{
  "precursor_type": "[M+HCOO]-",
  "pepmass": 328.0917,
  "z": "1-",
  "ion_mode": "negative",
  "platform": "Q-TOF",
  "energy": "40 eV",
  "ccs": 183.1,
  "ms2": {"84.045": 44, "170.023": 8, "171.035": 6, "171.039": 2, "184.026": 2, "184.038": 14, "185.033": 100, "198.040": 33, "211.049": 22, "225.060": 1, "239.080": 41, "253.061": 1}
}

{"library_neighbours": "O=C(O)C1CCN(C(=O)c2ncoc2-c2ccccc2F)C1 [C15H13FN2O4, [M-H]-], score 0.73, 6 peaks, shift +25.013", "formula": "C13H12F3N3O", "name": "1-[4-cyano-3-(trifluoromethyl)phenyl]pyrrolidine-3-carboxamide", "smiles": "N#Cc1ccc(N2CCC(C(N)=O)C2)cc1C(F)(F)F"}
